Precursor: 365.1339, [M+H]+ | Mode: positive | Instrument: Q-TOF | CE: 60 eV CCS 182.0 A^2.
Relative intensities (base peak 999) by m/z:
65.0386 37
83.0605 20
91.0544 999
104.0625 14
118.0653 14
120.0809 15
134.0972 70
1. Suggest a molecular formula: C18H21FN2O3S
2. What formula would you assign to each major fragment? 91.0544 C7H7+, 65.0386 C5H5+
3. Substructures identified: methoxy; tertiary amine; sulfonamide; benzene ring; piperazine; aryl fluoride
4. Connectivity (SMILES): c1c(F)ccc(OC)c1S(=O)(=O)N1CCN(Cc2ccccc2)CC1
